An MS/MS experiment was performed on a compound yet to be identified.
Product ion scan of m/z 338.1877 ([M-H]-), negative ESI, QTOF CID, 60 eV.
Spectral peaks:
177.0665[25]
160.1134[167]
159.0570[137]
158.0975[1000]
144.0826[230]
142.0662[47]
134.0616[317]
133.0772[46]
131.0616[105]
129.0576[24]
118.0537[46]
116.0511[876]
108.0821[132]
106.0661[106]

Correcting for [M-H]-, the parent compound comes out at 338.1877 + 1.0073 = 339.1950 Da.
Mass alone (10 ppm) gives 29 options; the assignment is C20H25N3O2, error +0.9 ppm, RDBE 10.
Fragment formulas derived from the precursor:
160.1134 C11H14N-, loss of C9H10N2O2
158.0975 C11H12N-, loss of C9H12N2O2
144.0826 C10H10N-, loss of C10H14N2O2
134.0616 C8H8NO-, loss of C12H16N2O
116.0511 C8H6N-, loss of C12H18N2O2
The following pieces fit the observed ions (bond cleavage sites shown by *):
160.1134 *N1CC(C(C)C)c2ccccc21
158.0975 *N1CC(C(C)C)c2ccccc21
116.0511 *C1CN(*)c2ccccc21
Correct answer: CCc1c(C(=O)N2CC(C(C)C)c3ccccc32)[nH]c(C)c1C(N)=O with formula C20H25N3O2
